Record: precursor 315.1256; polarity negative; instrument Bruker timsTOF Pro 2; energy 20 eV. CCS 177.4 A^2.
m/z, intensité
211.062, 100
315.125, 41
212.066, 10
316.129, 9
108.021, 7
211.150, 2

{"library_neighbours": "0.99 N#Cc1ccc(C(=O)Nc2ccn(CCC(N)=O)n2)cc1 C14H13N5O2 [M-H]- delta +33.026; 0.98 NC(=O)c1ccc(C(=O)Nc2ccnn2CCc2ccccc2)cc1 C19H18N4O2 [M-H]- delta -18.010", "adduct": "[M-H]-", "candidate_formulas": "C19H16N4O (+1.5 ppm), C17H21N2O2P (-3.8 ppm), C13H26F2O2S2 (-4.3 ppm), C9H22FN4O5P (+5.4 ppm), C12H25FO6S (-8.6 ppm); 46 CHNOPSFCl formulas within 10 ppm", "formula": "C19H16N4O", "rdbe": "14", "smiles": "C(#N)c1ccc(C(=O)Nc2ccnn2CCc2ccccc2)cc1", "name": "4-cyano-N-[1-(2-phenylethyl)-1H-pyrazol-5-yl]benzamide"}
